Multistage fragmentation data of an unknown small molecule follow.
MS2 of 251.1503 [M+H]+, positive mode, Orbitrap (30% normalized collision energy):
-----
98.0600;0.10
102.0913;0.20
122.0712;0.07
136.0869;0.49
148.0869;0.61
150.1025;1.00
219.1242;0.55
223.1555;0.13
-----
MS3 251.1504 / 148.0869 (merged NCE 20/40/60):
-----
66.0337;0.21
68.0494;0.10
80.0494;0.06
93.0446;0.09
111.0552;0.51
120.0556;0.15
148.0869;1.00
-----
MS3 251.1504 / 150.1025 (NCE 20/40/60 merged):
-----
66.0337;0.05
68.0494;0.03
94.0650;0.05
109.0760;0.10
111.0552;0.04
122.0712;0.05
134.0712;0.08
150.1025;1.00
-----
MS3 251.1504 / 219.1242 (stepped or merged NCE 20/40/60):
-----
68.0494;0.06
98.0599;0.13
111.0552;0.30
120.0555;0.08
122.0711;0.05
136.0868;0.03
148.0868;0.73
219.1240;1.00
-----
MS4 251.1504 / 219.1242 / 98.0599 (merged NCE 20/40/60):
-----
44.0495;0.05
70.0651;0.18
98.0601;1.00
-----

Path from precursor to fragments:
C12H19N4O2+, minus C4H9NO2 gives C8H10N3+
C12H19N4O2+, minus C4H7NO2 gives C8H12N3+
C12H19N4O2+, minus CH4O gives C11H15N4O+, minus C6H7N3 gives C5H8NO+
formula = C12H18N4O2
smiles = C1(=O)CN(c2nccc(C)n2)CCN1CCOC
